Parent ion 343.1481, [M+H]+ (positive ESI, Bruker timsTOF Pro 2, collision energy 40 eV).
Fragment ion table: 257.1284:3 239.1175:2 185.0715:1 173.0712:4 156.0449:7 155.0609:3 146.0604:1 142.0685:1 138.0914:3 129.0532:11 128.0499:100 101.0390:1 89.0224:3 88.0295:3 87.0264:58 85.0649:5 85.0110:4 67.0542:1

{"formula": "C19H22N2O2S", "rdbe": "10", "groups": "amide; thioether; benzene ring; pyridine", "smiles": "O=C(c1nccc2ccccc12)N(CC1CCCO1)C1CCSC1"}
